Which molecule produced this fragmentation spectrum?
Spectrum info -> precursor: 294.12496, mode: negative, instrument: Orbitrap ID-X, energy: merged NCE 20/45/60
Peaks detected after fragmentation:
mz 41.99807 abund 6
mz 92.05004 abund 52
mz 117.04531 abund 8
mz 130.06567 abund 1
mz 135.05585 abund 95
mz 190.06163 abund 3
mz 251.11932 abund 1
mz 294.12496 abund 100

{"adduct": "[M-H]-", "neutral_mass": "295.1321", "precursor_ion": "C17H16N3O2-", "fragments": "135.05585 C7H7N2O-, 117.04531 C7H5N2-, 92.05004 C6H6N-, 41.99807 CNO-", "diagnostic_ions": "41.99807 = cyanate", "formula": "C17H17N3O2", "rdbe": "11", "groups": "amide; secondary amine; benzene ring", "smiles": "NC(=O)c1ccc(NC(=O)C2Cc3ccccc3CN2)cc1", "name": "N-(4-carbamoylphenyl)-1,2,3,4-tetrahydroisoquinoline-3-carboxamide"}
